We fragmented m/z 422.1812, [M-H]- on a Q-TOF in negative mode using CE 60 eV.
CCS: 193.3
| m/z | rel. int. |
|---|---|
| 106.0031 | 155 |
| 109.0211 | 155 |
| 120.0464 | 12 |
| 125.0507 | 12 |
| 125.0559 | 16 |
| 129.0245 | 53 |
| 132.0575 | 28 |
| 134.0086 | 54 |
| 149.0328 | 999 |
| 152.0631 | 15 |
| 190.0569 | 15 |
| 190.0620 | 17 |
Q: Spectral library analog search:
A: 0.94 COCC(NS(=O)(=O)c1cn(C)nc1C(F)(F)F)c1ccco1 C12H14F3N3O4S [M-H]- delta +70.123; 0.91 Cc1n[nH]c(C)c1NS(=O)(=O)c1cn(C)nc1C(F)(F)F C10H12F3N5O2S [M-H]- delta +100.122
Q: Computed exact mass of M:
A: 423.1882
Q: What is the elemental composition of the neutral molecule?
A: C20H24F3N5O2
Q: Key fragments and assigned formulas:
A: 149.0328 C5H4F3N2-, 109.0211 C5H2FN2-
Q: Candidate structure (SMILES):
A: CN(Cc1cn(C)nc1C(F)(F)F)C(=O)NC1CCCN(C(=O)c2ccccc2)C1
